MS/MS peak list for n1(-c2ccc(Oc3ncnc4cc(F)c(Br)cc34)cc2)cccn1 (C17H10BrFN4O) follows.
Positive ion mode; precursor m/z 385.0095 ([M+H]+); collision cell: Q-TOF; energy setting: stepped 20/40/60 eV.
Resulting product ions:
ProductMz	Height	ion
89.0395	0.029
108.0251	0.025
109.0329	0.047
116.0503	0.104
117.0452	0.021
142.0543	0.037
143.0608	0.106	C9H7N2+
160.9402	0.169
170.0716	0.108
187.9509	0.273
215.9460	0.356
225.9325	0.054	C8H2BrFNO+
242.9570	0.028	C8H5BrFN2O+
385.0103	1.000	C17H11BrFN4O+
Collision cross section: 185.2
